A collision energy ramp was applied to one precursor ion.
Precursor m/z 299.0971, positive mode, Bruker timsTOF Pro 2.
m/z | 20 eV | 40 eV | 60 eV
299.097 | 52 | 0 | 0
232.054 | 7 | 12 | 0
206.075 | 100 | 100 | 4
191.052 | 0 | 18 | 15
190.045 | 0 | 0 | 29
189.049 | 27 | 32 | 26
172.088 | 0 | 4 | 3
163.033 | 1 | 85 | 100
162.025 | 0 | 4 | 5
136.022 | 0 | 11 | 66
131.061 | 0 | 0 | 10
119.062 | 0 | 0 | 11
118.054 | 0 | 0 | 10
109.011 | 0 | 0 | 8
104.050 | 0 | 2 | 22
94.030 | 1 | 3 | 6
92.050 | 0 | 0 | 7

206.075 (C10H12N3S+) rules the low-energy spectrum, and 163.033 (C8H7N2S+) rules the high-energy one.
- PRECURSOR_TYPE: [M+H]+
- Fragment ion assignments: 232.054 C11H10N3OS+, 206.075 C10H12N3S+, 190.045 C9H8N3S+, 189.049 C10H9N2S+, 163.033 C8H7N2S+, 119.062 C7H7N2+
- Which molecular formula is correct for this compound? C15H14N4OS
- Molecular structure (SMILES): CC(NC(=O)c1ccc[nH]1)c1nc(-c2cccnc2)cs1
